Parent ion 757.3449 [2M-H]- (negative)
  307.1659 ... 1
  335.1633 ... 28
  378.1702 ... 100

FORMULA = C19H21N7O2
PRECURSOR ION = C38H41N14O4-
SMILES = c1cc(-c2n[nH]c(CC)n2)ccc1C(=O)N1CCc2c(cnn2C)C1C(N)=O
INSTRUMENT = Bruker timsTOF Pro 2
COLLISION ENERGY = stepped 20/40/60 eV
CCS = 270.1
